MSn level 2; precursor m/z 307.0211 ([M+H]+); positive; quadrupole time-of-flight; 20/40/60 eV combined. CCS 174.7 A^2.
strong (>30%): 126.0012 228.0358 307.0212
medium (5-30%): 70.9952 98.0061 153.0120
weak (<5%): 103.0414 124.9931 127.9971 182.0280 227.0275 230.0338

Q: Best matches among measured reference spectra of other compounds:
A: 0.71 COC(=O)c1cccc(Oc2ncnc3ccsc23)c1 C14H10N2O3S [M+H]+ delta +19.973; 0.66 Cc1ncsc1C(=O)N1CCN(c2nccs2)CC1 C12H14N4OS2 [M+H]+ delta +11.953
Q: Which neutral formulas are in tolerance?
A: C10H11O9P (-0.8 ppm), C13H10N2O3S2 (+1.8 ppm), C13H5ClF2N4O (+6.0 ppm), C11H7FN6S2 (-6.3 ppm); 81 CHNOPSFCl formulas within 10 ppm
Q: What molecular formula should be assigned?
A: C13H10N2O3S2
Q: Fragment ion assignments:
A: 228.0358 C12H8N2OS+; 227.0275 C12H7N2OS+; 153.0120 C6H5N2OS+
Q: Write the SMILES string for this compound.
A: CS(=O)(=O)c1ccc(Oc2ncnc3ccsc23)cc1
